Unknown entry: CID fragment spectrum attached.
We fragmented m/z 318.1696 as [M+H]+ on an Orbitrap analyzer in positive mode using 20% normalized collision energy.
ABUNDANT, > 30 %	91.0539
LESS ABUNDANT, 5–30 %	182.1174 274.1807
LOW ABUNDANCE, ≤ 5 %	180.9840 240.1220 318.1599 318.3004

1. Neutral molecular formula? C18H23NO4
2. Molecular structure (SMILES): O=C(O)C1CC(C2CCN(C(=O)OCc3ccccc3)CC2)C1
